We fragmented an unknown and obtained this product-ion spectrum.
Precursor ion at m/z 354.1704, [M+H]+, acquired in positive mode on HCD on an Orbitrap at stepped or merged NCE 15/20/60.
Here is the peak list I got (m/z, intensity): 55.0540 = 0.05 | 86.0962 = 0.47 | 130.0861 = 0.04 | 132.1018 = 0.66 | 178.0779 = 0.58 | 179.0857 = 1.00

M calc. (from [M+H]+): 354.1704 - 1.0073 = 353.1631 Da
Of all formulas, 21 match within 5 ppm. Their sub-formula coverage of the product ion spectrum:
C21H23NO4 +1.2 ppm, 100%
C11H21F2N7O4 +2.3 ppm, 79%
C13H27N3O6S +3.0 ppm, 100%
Rather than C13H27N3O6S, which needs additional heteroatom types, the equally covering C21H23NO4 is selected (+1.2 ppm, RDBE 11).
Which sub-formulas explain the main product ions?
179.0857 C14H11+, loss of C7H13NO4
178.0779 C14H10+, loss of C7H14NO4
132.1018 C6H14NO2+, loss of C15H10O2
86.0962 C5H12N+, loss of C16H12O4
55.0540 C4H7+, loss of C17H17NO4
Compound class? Fluorenes
Answer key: Fmoc-N-Me-Val-OH (C21H23NO4); SMILES CC(C)C(C(=O)O)N(C)C(=O)OCC1c2ccccc2-c2ccccc21
